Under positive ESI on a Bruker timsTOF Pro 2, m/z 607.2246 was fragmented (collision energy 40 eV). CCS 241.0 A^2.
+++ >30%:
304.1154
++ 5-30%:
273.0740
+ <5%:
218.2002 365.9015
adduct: [2M+H]+
neutral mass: 303.1075
formula: C12H21N3O2S2
